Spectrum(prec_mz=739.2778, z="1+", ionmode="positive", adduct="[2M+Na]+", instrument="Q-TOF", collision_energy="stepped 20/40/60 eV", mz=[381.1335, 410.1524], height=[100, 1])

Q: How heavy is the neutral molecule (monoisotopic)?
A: 358.1441
Q: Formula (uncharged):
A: C18H19FN4O3
Q: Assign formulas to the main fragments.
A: 381.1335 C18H19FN4NaO3+
